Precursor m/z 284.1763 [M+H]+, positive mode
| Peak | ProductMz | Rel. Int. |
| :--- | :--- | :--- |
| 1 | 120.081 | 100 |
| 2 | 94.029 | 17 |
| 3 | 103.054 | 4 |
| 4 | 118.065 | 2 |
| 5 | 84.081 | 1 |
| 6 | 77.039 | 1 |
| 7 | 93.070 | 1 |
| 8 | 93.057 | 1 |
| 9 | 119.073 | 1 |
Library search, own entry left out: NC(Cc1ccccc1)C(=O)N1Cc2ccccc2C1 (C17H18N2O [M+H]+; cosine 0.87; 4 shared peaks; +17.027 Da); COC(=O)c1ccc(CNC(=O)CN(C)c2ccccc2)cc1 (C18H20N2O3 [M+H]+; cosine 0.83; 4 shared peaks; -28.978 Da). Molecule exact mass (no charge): 283.1685. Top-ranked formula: C17H21N3O. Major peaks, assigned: 120.081 C8H10N+; 103.054 C8H7+; 94.029 C5H4NO+. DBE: 9. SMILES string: O=C(Nc1ccc(CCN2CCCC2)cc1)c1cc[nH]c1. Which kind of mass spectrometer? Bruker timsTOF Pro 2. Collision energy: 40 eV. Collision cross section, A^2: 174.6.
